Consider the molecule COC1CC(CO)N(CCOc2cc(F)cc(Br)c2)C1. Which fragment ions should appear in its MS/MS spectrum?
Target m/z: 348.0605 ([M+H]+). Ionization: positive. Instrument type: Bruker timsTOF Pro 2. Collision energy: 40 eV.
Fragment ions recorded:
peakList <- data.frame(mz = c(68.0505, 71.0741, 96.0813, 100.0763, 108.0811, 126.0918, 138.0482, 216.9663, 260.0086, 272.0089, 298.0241, 316.0355),
  abundance = c(21, 20, 18, 24, 54, 30, 100, 18, 22, 47, 27, 78),
  ion = c("C4H6N+", "C4H9N+", "C6H10N+", "C5H10NO+", "C7H10N+", "C7H12NO+", "C8H7FO+", "C8H7BrFO+", "C10H12BrFNO+", "C11H12BrFNO+", "C13H14BrFNO+", "C13H16BrFNO2+"))
CCS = 171.6
